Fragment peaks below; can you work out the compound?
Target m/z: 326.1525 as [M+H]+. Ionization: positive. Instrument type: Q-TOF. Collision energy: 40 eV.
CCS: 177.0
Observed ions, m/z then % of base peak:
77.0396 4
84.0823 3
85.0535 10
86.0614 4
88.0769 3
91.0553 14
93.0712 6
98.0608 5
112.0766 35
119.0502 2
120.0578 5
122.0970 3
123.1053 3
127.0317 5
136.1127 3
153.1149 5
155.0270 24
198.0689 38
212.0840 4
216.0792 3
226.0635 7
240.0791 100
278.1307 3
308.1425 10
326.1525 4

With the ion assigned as [M+H]+, the free molecule has mass 326.1525 - 1.0073 = 325.1452.
formula_candidates=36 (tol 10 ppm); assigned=C17H24ClNO3; error=+2.3 ppm; rdbe=6
Taking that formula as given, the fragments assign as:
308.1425 C17H23ClNO2+, loss of water (H2O)
240.0791 C12H15ClNO2+, loss of C5H10O
198.0689 C10H13ClNO+, loss of C7H12O2
155.0270 C8H8ClO+, loss of C9H17NO2
112.0766 C6H10NO+, loss of C11H15ClO2
91.0553 C7H7+, loss of C10H18ClNO3
85.0535 C4H7NO+, loss of C13H18ClO2
Candidate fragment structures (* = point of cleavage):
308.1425 *C1CCCC1C1COCCN1CCOc1cccc(Cl)c1
240.0791 *C1COCCN1CCOc1cccc(Cl)c1
198.0689 *CCN(*)CCOc1cccc(Cl)c1
155.0270 *CCOc1cccc(Cl)c1
This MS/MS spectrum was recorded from C1CN(CCOc2cccc(Cl)c2)C(C2CCCC2O)CO1, which has the formula C17H24ClNO3.
Remember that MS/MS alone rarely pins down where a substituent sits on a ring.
